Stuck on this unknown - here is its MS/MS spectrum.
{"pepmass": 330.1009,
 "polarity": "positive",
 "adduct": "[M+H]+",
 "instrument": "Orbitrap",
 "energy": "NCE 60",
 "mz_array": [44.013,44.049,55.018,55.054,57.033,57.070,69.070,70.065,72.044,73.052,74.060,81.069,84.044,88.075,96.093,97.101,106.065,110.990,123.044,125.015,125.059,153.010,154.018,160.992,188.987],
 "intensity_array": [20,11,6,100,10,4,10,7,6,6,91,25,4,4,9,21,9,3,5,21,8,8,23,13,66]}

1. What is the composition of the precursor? C16H22Cl2NO2+
2. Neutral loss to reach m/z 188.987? C8H15NO
3. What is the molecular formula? C16H21Cl2NO2
4. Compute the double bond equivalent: 6
5. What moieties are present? amide; benzene ring; aryl chloride
6. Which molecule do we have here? 2-(2,4-dichlorophenoxy)-N-(2-methylcyclohexyl)propanamide
7. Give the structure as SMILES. CC(Oc1ccc(Cl)cc1Cl)C(=O)NC1CCCCC1C
